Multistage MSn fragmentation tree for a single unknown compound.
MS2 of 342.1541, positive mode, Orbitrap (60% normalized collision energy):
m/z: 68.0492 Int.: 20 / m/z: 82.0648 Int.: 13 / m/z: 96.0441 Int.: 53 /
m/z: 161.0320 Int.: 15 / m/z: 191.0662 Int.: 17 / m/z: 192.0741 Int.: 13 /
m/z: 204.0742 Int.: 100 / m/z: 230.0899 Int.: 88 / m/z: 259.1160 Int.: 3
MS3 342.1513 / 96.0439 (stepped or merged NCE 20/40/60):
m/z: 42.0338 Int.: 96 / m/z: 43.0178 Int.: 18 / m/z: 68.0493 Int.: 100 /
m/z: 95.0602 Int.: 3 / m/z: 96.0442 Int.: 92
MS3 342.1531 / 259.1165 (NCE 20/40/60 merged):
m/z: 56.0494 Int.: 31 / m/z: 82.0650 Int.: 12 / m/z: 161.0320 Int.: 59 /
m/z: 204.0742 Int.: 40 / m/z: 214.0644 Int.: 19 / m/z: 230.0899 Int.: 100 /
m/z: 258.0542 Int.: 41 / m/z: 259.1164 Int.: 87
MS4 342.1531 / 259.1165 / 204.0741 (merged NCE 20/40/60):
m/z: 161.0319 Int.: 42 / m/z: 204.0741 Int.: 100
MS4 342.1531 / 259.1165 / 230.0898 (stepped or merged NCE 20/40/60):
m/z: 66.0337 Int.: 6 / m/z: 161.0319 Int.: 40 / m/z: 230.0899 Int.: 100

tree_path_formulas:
C15H19F3N5O+, minus C10H13F3N4 gives C5H6NO+
C15H19F3N5O+, minus C4H5NO gives C11H14F3N4+, minus C3H5N gives C8H9F3N3+
C15H19F3N5O+, minus C4H5NO gives C11H14F3N4+, minus CH3N gives C10H11F3N3+
Q: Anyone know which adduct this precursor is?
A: [M+H]+
Q: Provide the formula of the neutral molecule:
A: C15H18F3N5O
Q: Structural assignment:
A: Cc1cc(CN2CCN(c3cc(C(F)(F)F)nc(C)n3)CC2)on1
